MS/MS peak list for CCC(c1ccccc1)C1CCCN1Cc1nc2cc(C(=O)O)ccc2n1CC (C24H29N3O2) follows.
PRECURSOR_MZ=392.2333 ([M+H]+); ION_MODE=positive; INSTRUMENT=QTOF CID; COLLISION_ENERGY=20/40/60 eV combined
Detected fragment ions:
84.081 [17] <C5H10N+>
91.055 [15] <C7H7+>
117.071 [2] <C9H9+>
129.071 [2] <C10H9+>
131.086 [2] <C10H11+>
202.160 [100] <C14H20N+>
203.083 [4] <C11H11N2O2+>
392.234 [68] <C24H30N3O2+>
Ion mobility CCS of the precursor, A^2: 195.6
